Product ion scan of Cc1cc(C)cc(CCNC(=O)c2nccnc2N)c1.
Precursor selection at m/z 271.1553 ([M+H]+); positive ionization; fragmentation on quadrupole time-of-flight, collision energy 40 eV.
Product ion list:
**less abundant** 118.0781 [C9H10+]; 117.0703 [C9H9+]; 115.0547 [C9H7+]; 91.0548 [C7H7+]
**abundant** 133.1018 [C10H13+]; 131.0860 [C10H11+]; 105.0706 [C8H9+]; 94.0404 [C4H4N3+]
CCS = 169.9
